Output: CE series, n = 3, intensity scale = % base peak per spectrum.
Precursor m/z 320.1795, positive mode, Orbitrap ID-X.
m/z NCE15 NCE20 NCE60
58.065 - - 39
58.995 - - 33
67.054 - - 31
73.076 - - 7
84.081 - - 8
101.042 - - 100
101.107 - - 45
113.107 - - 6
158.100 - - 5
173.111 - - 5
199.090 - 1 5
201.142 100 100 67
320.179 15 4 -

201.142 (C10H21N2S+) is most intense at low collision energy but is overtaken by 101.042 (C5H9S+) at high collision energy.
Precursor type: [M+H]+. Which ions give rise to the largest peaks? 201.142 C10H21N2S+; 101.107 C5H13N2+; 101.042 C5H9S+; 67.054 C5H7+; 58.995 C2H3S+; 58.065 C3H8N+. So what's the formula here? C17H25N3OS. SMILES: O=C(Nc1ccccc1)N1CCCN(C2CCSCC2)CC1.
